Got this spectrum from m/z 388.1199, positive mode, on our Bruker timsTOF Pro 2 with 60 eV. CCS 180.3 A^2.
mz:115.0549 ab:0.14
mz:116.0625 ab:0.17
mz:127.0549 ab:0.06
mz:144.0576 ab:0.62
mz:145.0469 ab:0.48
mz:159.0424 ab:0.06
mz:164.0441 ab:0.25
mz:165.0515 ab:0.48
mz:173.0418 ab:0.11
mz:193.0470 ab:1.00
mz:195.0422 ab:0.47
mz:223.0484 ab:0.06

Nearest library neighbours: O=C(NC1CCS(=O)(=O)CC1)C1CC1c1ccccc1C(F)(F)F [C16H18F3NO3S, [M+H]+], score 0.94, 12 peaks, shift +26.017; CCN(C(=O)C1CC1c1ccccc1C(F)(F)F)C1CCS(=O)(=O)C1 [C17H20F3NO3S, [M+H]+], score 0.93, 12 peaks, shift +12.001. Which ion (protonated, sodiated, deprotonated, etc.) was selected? [M+H]+. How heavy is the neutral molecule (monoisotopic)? 387.1116. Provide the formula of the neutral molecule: C18H20F3NO3S. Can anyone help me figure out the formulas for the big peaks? 195.0422 C11H6F3+; 165.0515 C10H7F2+; 116.0625 C9H8+. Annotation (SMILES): O=C(C1CC1c1ccccc1C(F)(F)F)N(C1CC1)C1CCS(=O)(=O)C1.
